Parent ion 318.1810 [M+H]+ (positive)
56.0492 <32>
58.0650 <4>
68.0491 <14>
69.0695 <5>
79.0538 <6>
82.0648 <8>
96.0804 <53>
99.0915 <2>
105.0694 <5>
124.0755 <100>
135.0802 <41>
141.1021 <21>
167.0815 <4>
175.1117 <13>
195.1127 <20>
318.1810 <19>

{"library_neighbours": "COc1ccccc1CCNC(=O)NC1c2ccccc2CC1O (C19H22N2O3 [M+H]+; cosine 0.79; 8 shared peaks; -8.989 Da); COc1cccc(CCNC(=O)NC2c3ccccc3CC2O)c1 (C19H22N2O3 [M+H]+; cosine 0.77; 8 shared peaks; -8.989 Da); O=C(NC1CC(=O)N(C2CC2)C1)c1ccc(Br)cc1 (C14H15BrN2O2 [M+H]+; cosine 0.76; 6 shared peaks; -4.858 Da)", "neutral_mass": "317.1739", "formula": "C17H23N3O3", "smiles": "COc1cc(C)cc(CNC(=O)NC2CC(=O)N(C3CC3)C2)c1", "name": "3-(1-cyclopropyl-5-oxopyrrolidin-3-yl)-1-[(3-methoxy-5-methylphenyl)methyl]urea", "instrument": "Orbitrap ID-X", "collision_energy": "stepped or merged NCE 15/20/60"}
